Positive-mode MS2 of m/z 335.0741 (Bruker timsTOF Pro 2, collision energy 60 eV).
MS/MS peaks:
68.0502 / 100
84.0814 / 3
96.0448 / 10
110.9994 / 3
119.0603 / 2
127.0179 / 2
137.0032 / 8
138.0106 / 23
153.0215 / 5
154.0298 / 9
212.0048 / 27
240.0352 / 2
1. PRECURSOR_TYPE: [M+H]+
2. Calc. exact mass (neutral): 334.0655
3. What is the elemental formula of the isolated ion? C15H16ClN4OS+
4. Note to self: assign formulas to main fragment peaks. 212.0048 C8H7ClN3S+, 110.9994 C6H4Cl+, 96.0448 C5H6NO+, 68.0502 C4H6N+
5. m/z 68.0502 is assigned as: C4H6N+
6. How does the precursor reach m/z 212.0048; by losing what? C7H9NO
7. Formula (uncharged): C15H15ClN4OS
8. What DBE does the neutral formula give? 10
9. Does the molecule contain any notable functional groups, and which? thioether; benzene ring; aryl chloride
10. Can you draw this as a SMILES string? CCn1c(SCc2coc(C)n2)nnc1-c1cccc(Cl)c1
